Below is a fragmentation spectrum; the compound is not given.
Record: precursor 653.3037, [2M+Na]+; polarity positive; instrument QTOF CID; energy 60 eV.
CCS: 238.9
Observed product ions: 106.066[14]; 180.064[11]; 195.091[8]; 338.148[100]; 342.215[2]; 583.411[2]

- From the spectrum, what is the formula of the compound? C17H21N3O3
- Report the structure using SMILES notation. CNC(=O)C1(COC)CCCN1C(=O)Cc1ccc(C#N)cc1
